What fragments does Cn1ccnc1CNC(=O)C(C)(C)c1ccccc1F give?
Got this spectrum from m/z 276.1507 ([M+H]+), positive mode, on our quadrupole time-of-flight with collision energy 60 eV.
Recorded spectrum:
83.0292 10
91.0544 3
95.0605 20 C5H7N2+
109.0452 100 C7H6F+
115.0545 5 C9H7+
CCS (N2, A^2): 161.6
